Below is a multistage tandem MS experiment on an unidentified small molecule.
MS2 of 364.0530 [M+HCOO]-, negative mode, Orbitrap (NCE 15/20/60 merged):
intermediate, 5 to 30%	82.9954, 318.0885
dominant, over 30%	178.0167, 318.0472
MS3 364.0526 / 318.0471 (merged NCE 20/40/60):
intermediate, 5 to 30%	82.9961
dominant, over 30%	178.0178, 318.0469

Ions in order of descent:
C16H15ClN3O3S-, minus CH2O2 gives C15H13ClN3OS-
Q: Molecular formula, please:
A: C15H14ClN3OS
Q: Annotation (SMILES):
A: OC(CCNc1ncnc2ccc(Cl)cc12)c1ccsc1
